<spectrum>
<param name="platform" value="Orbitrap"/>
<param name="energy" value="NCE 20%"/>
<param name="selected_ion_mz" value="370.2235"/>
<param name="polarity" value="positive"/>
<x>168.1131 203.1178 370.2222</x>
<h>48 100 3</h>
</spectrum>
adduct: [M+H]+
candidate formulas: C20H27N5O2 (-0.7 ppm), C12H29ClFN9O (-1.5 ppm), C15H30F3N5S (-3.2 ppm); 16 CHNOPSFCl formulas within 5 ppm
formula: C20H27N5O2
fragments: 203.1178 C12H15N2O+, 168.1131 C8H14N3O+
smiles: Cc1noc(C2CCCN(C(=O)NCC3CCN(c4ccccc4)C3)C2)n1
